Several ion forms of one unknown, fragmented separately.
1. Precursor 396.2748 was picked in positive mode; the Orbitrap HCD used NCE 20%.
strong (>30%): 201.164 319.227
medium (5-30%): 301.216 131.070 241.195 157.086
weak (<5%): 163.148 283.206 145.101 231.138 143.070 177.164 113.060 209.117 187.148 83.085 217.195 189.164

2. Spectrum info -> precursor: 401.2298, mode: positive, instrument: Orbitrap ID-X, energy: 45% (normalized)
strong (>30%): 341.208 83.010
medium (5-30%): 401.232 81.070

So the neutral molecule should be 378.2410 from 396.2748 as [M+NH4]+, 378.2406 from 401.2298 as [M+Na]+.
- Anyone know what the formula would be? C22H34O5
- What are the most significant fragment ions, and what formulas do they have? from the [M+Na]+ precursor, 341.208 C20H30NaO3+; 83.010 C2H4NaO2+; 81.070 C6H9+
- Can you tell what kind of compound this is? Diterpenoids
- Biosynthetic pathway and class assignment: Terpenoids > Diterpenoids
- Can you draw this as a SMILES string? CC(=O)OCC1=CCC2C(C)(C)CCCC2(C)C12CCC(C)(CC(=O)O)O2
- Compound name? 17-Acetoxygrindelic acid
